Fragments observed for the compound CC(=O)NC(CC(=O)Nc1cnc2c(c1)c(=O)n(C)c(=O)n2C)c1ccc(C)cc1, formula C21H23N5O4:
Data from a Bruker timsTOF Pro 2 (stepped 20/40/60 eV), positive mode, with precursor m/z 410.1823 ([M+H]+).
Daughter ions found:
abundant (30-100%) at m/z 119.086 [C9H11+]; 120.082 [C8H10N+]; 145.066 [C10H9O+]; 162.092 [C10H12NO+]; 204.103 [C12H14NO2+]; 309.135 [C17H17N4O2+].
less abundant (5-30%) at m/z 117.071 [C9H9+]; 217.073 [C10H9N4O2+].
CCS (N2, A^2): 205.8
